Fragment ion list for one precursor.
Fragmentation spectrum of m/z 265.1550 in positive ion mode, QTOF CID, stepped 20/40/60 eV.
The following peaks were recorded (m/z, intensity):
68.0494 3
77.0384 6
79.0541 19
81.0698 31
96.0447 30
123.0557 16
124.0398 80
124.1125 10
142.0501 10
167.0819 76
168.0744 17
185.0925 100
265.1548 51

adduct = [M+H]+
formula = C14H20N2O3
name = 9-(2-ethyl-1,3-oxazole-4-carbonyl)-6-oxa-9-azaspiro[4.5]decane
smiles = CCc1nc(C(=O)N2CCOC3(CCCC3)C2)co1
